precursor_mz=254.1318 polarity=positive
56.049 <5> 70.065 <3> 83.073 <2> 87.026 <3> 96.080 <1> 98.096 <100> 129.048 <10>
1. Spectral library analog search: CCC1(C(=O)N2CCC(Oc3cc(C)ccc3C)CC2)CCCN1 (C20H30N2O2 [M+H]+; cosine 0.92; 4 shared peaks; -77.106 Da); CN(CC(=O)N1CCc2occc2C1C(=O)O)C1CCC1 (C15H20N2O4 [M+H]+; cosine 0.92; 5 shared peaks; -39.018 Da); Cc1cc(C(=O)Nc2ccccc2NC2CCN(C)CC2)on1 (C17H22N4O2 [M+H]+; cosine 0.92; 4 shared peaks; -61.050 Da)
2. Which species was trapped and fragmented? [M+H]+
3. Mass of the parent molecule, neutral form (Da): 253.1249
4. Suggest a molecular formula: C12H19N3OS
5. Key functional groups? amide; secondary amine; pyrrolidine; thiazole
6. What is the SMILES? N(C(=O)C1(CC)CCCN1)c1nc(C)c(C)s1
7. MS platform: Orbitrap ID-X
8. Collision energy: 60% (normalized)
